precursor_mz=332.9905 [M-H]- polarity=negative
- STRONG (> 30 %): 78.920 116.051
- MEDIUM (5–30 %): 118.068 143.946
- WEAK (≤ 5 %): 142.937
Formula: C14H11BrN2O3
Name: 1-(4-bromo-1H-pyrrole-2-carbonyl)-2,3-dihydro-1H-indole-3-carboxylic acid
Smiles: O=C(O)C1CN(C(=O)c2cc(Br)c[nH]2)c2ccccc21
Instrument: Bruker timsTOF Pro 2
Collision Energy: 60 eV
Ccs: 164.4
